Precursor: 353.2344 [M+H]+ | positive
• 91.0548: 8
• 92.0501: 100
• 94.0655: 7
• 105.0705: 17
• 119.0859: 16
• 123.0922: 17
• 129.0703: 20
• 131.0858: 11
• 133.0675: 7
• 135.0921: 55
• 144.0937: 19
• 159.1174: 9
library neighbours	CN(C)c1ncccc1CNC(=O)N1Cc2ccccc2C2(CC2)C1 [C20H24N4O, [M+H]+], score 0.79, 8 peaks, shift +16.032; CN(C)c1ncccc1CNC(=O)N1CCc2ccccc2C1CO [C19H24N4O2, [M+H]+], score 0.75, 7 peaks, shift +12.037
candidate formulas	C21H28N4O (+2.3 ppm), C20H32O5 (+6.1 ppm), C18H38ClO2P (-7.6 ppm); 26 CHNOPSFCl formulas within 10 ppm
formula	C21H28N4O
fragments	144.0937 C11H12+; 135.0921 C8H11N2+; 131.0858 C10H11+; 129.0703 C10H9+; 123.0922 C7H11N2+; 119.0859 C9H11+; 105.0705 C8H9+; 92.0501 C6H6N+
smiles	c1(C)cccc(C)c1C1CCCN1C(=O)NCc1cccnc1N(C)C
instrument	Bruker timsTOF Pro 2
collision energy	60 eV
ccs	184.4
